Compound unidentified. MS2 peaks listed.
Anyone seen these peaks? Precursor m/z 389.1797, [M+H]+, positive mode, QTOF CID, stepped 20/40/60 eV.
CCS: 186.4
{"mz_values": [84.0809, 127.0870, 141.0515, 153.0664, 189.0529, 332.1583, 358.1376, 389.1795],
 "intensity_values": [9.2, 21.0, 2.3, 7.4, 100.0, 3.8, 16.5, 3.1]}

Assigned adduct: [M+H]+. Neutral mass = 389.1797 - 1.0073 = 388.1724 Da.
Elemental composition C17H23F3N4O3 (+0.5 ppm, RDBE 7), picked from 100 formulas within 10 ppm.
Peak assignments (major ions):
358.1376 C16H19F3N3O3+, loss of methylamine (CH5N)
332.1583 C15H21F3N3O2+, loss of C2H3NO
189.0529 C9H8F3O+, loss of C8H16N4O2
153.0664 C7H9N2O2+, loss of C10H15F3N2O
127.0870 C6H11N2O+, loss of C11H13F3N2O2
84.0809 C5H10N+, loss of C12H14F3N3O3; tetrahydropyridinium (piperidine type)
Which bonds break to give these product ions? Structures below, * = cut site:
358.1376 *C(=O)NC1CCN(C(=O)NCc2ccc(OC)cc2C(F)(F)F)CC1
332.1583 *NC1CCN(C(=O)NCc2ccc(OC)cc2C(F)(F)F)CC1
189.0529 *Cc1ccc(OC)cc1C(F)(F)F
153.0664 *C(=O)NC1CCN(C(*)=O)CC1
Spectrum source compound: CNC(=O)NC1CCN(C(=O)NCc2ccc(OC)cc2C(F)(F)F)CC1, C17H23F3N4O3.
